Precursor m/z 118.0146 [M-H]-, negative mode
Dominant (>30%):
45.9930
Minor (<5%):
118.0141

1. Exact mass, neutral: 119.0219
2. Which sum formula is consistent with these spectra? C3H5NO4
3. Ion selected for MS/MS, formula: C3H4NO4-
4. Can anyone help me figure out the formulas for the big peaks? 45.9930 NO2-
5. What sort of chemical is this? Organic 1,3-dipolar compounds > Allyl-type 1,3-dipolar organic compounds > Organic nitro compounds
6. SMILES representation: O=C(O)CC[N+](=O)[O-]
7. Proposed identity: 3-nitropropionic acid
8. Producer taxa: Penicillium atrovenetum
9. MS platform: Orbitrap ID-X
10. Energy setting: NCE 15
